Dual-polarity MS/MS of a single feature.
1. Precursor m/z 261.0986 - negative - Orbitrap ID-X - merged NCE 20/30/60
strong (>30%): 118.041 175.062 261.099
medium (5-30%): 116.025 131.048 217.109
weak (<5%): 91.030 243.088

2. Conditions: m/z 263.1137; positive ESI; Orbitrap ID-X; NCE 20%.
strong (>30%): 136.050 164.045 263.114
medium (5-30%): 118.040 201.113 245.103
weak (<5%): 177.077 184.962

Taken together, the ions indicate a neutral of 262.1059 from 261.0986 as [M-H]-, 262.1064 from 263.1137 as [M+H]+.
Anyone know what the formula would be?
C12H14N4O3
Main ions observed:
from the [M+H]+ precursor, 245.103 C12H13N4O2+, 201.113 C11H13N4+, 177.077 C8H9N4O+, 118.040 C6H4N3+
Candidate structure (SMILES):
CN(CCCC(=O)O)C(=O)c1ncnc2[nH]ccc12
Record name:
4-[methyl(7H-pyrrolo[2,3-d]pyrimidine-4-carbonyl)amino]butanoic acid
